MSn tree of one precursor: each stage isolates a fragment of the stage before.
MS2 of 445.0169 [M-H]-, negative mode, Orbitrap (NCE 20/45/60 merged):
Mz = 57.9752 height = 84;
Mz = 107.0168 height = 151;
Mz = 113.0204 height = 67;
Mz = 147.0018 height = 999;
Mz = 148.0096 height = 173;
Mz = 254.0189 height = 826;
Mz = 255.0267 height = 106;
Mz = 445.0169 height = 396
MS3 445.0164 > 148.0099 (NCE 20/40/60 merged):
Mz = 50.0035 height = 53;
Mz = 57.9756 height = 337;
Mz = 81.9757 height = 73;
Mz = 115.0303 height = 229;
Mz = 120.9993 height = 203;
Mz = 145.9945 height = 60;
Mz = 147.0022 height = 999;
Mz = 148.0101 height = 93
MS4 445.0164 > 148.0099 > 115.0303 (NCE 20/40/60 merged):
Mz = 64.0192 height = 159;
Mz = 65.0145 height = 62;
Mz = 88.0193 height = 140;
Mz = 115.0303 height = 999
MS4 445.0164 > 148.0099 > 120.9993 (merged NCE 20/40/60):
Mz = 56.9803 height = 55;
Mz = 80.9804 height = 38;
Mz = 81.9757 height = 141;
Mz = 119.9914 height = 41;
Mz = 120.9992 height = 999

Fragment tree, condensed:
C17H15F2N2O4S3- -(C10H11F2O4S2)-> C7H4N2S- -(HS)-> C7H3N2-
C17H15F2N2O4S3- -(C10H11F2O4S2)-> C7H4N2S- -(CHN)-> C6H3NS-
Question: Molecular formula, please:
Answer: C17H16F2N2O4S3
Question: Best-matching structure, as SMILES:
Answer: CCCS(=O)(=O)c1nc2ccc(NS(=O)(=O)Cc3cc(F)cc(F)c3)cc2s1
Question: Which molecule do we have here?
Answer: 1-(3,5-DIFLUOROPHENYL)-N-[2-(PROPANE-1-SULFONYL)-1,3-BENZOTHIAZOL-6-YL]METHANESULFONAMIDE
